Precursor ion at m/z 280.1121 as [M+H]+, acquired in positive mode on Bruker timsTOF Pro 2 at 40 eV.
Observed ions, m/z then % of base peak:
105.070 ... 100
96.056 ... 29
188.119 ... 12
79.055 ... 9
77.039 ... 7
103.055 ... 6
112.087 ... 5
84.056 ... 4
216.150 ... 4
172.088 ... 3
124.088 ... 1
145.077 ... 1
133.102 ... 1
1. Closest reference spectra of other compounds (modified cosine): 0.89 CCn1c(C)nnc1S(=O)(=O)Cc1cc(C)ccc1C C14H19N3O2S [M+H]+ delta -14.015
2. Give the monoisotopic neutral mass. 279.1041
3. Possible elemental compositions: C10H18FN3O3S (-1.7 ppm), C13H17N3O2S (+2.4 ppm), C10H16ClF2N5 (-5.0 ppm), C10H15F2N3O4 (+6.3 ppm); 24 CHNOPSFCl formulas within 10 ppm
4. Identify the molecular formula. C13H17N3O2S
5. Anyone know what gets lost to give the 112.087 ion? C8H8O2S
6. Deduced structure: CCn1c(C)nnc1S(=O)(=O)Cc1ccc(C)cc1
